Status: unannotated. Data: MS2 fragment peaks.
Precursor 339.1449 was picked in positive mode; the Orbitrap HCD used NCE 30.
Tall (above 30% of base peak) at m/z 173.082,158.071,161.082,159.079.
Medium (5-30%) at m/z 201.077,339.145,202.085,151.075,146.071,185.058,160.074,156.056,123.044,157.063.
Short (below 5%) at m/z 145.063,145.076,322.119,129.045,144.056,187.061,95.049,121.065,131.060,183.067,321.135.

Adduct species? [M+H]+
What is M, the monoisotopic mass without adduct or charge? 338.1379
From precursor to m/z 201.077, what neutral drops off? C8H10O2
Give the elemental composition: C18H18N4O3
Unsaturation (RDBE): 12
2D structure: CCOc1ccccc1OCC(=O)NN=C1N=C(N)c2ccccc21
